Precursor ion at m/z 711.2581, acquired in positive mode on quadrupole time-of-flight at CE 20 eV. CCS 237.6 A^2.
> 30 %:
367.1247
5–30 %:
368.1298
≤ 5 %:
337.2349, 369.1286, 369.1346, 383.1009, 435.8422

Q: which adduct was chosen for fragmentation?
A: [2M+Na]+
Q: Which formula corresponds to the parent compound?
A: C16H19F3N2O3
